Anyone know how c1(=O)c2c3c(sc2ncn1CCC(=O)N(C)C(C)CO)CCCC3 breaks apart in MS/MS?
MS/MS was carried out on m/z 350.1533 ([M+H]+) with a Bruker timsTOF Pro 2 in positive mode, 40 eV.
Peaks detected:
(207.059, 100) C10H11N2OS+;(144.102, 29) C7H14NO2+;(90.092, 26) C4H12NO+;(126.092, 20) C7H12NO+;(72.081, 16) C4H10N+;(261.069, 7) C13H13N2O2S+;(86.060, 7) C4H8NO+;(209.057, 6);(113.060, 5) C6H9O2+;(154.123, 3)
